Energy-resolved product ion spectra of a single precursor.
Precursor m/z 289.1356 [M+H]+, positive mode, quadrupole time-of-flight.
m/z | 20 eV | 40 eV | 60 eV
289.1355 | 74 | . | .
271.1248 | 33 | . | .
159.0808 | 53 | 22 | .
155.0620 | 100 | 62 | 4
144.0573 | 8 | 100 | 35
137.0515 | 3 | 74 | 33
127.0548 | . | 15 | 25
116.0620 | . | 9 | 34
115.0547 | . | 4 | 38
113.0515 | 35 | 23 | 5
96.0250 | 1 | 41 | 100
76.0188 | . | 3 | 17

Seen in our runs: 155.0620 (C7H8FN2O+) tops the low-energy scan, 96.0250 (C5H3FN+) tops the high-energy scan.
{"formula": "C16H17FN2O2", "smiles": "C1(c2cccc(OC)c2)CC(O)CN1c1ccc(F)cn1"}
